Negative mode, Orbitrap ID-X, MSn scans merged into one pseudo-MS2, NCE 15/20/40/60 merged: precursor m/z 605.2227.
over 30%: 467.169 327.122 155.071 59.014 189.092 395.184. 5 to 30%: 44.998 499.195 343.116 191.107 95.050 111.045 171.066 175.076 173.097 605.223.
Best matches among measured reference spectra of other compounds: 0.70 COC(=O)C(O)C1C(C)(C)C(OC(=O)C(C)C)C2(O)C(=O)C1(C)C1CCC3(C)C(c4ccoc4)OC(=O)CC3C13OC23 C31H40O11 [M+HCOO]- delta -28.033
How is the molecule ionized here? [M+HCOO]-
MONOISOTOPIC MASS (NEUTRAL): 560.2258
Which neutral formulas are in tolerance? C21H34ClF5N8S (+1.6 ppm), C27H35F3O9 (+2.1 ppm), C29H36O11 (-2.3 ppm), C16H37ClF4N10OS2 (+4.8 ppm); 261 CHNOPSFCl formulas within 5 ppm
Which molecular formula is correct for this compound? C29H36O11
Assign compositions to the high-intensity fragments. 467.169 C26H27O8-; 327.122 C19H19O5-; 189.092 C12H13O2-; 155.071 C8H11O3-; 59.014 C2H3O2-
Annotation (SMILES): COC(=O)C(O)C1C(C)(C)C(OC(C)=O)C2(O)C(=O)C1(C)C1CCC3(C)C(c4ccoc4)OC(=O)CC3C13OC23
